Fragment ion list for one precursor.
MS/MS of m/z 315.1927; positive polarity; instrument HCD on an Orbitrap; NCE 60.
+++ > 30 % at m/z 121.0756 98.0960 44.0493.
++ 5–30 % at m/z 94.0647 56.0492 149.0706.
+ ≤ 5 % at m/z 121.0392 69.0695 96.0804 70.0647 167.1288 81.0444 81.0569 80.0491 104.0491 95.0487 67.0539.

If [M+H]+ is correct, the neutral compound is 315.1927 - 1.0073 = 314.1854 Da.
How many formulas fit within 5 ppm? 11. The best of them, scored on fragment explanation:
C16H22N6O -0.3 ppm, 100%
C16H30N2S2 +1.2 ppm, 92%
C11H22F4N6 +3.9 ppm, 42%
C13H23FN6O2 -3.9 ppm, 100%
C15H26N2O5 +4.0 ppm, 93%
Fragment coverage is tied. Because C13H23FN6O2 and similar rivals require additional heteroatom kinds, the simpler C16H22N6O is chosen (-0.3 ppm; RDBE 9).
How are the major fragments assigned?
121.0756 C7H9N2+, loss of C9H14N4O
98.0960 C6H12N+, loss of C10H11N5O
94.0647 C6H8N+, loss of C10H15N5O
56.0492 C3H6N+, loss of C13H17N5O
44.0493 C2H6N+, loss of C14H17N5O
Which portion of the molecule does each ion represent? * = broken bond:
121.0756 *C1CCc2cn[nH]c2C1
98.0960 *CC1CCCN(*)C1
94.0647 *CC1CCCN(*)C1
Our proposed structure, O=C(C1CCc2cn[nH]c2C1)N1CCCC(Cn2ccnn2)C1, matches the formula C16H22N6O.
